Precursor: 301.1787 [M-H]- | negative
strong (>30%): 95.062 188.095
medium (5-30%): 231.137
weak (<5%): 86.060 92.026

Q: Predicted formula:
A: C15H22N6O
Q: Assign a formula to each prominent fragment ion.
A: 231.137 C11H15N6-; 188.095 C9H10N5-; 95.062 C5H7N2-; 92.026 C4H2N3-; 86.060 C4H8NO-
Q: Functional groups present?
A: amide; pyrazole
Q: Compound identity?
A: N-(2-{[6-(3,5-dimethyl-1H-pyrazol-1-yl)pyrazin-2-yl]amino}ethyl)-2-methylpropanamide
Q: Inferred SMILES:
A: Cc1cc(C)n(-c2cncc(NCCNC(=O)C(C)C)n2)n1
Q: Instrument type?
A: Bruker timsTOF Pro 2
Q: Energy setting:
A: 40 eV
Q: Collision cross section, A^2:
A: 176.4
